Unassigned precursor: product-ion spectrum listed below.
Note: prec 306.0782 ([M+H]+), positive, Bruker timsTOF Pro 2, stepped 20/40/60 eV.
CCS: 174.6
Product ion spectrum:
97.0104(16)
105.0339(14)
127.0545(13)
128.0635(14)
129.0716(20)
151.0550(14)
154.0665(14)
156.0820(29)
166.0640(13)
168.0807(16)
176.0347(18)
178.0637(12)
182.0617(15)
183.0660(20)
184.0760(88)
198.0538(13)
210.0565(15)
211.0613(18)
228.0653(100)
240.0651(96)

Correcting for [M+H]+, the parent compound comes out at 306.0782 - 1.0073 = 305.0709 Da.
For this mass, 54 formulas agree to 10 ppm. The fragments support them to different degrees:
C9H16N5O3PS -0.7 ppm, 100%
C15H15NO4S -4.1 ppm, 97%
C13H9F2N5O2 -4.9 ppm, 100%
Equally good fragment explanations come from C15H15NO4S and C13H9F2N5O2. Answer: C15H15NO4S, with -4.1 ppm error and RDBE 9.
Product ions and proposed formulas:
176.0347 C9H6NO3+, loss of C6H10OS
105.0339 C7H5O+, loss of C8H11NO3S; benzoyl
97.0104 C5H5S+, loss of C10H11NO4
Taken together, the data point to COCc1cc(NC(=O)Cc2cccs2)cc(C(=O)O)c1 (C15H15NO4S).
